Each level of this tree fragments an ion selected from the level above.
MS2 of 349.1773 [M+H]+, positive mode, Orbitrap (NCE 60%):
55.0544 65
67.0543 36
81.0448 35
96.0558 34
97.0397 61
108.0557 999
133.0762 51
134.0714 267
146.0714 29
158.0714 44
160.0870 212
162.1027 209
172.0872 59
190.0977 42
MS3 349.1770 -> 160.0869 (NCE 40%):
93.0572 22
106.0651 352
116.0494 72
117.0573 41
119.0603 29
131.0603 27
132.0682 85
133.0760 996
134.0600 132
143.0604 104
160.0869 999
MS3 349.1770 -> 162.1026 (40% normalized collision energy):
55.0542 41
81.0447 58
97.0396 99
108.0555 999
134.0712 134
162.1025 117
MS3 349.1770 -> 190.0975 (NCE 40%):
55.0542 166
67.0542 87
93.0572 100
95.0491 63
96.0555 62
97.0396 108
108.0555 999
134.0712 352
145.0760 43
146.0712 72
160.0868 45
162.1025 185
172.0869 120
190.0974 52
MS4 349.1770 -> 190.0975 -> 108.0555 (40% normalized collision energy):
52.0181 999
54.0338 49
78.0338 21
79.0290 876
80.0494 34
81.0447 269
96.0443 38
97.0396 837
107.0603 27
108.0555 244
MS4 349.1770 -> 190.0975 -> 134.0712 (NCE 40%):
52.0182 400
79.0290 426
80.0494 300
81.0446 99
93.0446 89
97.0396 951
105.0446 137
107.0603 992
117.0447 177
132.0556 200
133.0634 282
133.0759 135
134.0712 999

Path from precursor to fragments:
C19H21N6O+ -(C10H11N3O)-> C9H10N3+
C19H21N6O+ -(C10H9N3O)-> C9H12N3+
C19H21N6O+ -(C9H9N3)-> C10H12N3O+ -(C5H6O)-> C5H6N3+
C19H21N6O+ -(C9H9N3)-> C10H12N3O+ -(C3H4O)-> C7H8N3+
{"formula": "C19H20N6O", "smiles": "O=C(Nc1ccc(-c2cnc[nH]2)cc1)C1CCN(c2cnccn2)CC1"}
